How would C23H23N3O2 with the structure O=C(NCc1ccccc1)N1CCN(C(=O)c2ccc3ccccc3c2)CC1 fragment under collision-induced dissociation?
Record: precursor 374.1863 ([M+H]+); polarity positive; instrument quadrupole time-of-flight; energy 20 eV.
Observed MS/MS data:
big peaks (> 30 %): 155.050; 241.134
mid-size peaks (5–30 %): 91.055; 374.187
small peaks (≤ 5 %): 245.097
